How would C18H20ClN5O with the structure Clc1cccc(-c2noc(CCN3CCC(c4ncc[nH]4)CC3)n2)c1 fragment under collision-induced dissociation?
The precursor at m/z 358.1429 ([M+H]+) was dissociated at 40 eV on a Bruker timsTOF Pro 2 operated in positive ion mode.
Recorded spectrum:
peak_mz = np.array([96.0810,164.1186,121.0766])
abundance = np.array([999,589,133])
ion = ["C6H10N+","C9H14N3+","C7H9N2+"]
CCS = 254.8
